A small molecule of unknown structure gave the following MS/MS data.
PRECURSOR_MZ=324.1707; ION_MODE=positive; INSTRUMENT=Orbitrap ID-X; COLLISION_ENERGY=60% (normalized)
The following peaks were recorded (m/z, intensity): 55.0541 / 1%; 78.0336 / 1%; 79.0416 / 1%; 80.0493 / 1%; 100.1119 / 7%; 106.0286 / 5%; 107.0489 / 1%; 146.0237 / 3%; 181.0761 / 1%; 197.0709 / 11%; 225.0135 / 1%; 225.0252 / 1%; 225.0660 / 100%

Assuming [M+H]+, subtracting the adduct gives 324.1707 - 1.0073 = 323.1634 Da for the neutral.
Entry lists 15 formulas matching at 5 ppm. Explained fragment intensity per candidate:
C19H21N3O2 +0.1 ppm, 99%
C10H23FN7O2P -0.2 ppm, 93%
C11H23ClFN7O -0.7 ppm, 93%
Fragment-based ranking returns C19H21N3O2; error = +0.1 ppm, RDBE = 11.
Peak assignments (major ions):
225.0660 C13H9N2O2+, loss of C6H13N
197.0709 C12H9N2O+, loss of C7H13NO
146.0237 C8H4NO2+, loss of C11H18N2
106.0286 C6H4NO+, loss of C13H18N2O
100.1119 C6H14N+, loss of C13H8N2O2
For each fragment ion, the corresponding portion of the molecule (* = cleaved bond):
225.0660 *C(=O)c1ccccc1NC(=O)c1ccncc1
197.0709 *c1ccccc1NC(=O)c1ccncc1
146.0237 *C(=O)Nc1ccccc1C(*)=O
106.0286 *C(=O)c1ccncc1
Best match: O=C(Nc1ccccc1C(=O)N1CCCCCC1)c1ccncc1 [C19H21N3O2]
